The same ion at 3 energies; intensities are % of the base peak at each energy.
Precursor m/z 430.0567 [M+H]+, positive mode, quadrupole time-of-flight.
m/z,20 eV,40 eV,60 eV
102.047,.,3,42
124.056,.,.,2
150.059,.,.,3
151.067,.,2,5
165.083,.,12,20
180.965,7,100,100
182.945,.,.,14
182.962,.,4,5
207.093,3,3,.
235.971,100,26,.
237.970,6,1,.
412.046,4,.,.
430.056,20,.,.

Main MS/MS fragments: 235.971 C10H7BrNO+, 165.083 C9H10FN2+
Formula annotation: C20H17BrFN3O2
Best-matching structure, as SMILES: CN1C(=O)CCN(Cc2ncc(-c3ccccc3Br)o2)c2ccc(F)cc21
Known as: 5-{[5-(2-bromophenyl)-1,3-oxazol-2-yl]methyl}-8-fluoro-1-methyl-2,3,4,5-tetrahydro-1H-1,5-benzodiazepin-2-one
